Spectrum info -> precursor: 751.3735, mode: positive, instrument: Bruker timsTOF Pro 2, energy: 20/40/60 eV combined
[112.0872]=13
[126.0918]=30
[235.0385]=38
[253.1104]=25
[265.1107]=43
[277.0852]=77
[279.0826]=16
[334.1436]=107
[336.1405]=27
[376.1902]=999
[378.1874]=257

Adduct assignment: [2M+H]+
Anyone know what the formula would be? C19H26ClN5O
2D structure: CC1CCCCN1C(=O)c1ccc(NCc2ncnn2C(C)C)cc1Cl
Identified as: 3-chloro-4-(2-methylpiperidine-1-carbonyl)-N-{[1-(propan-2-yl)-1H-1,2,4-triazol-5-yl]methyl}aniline
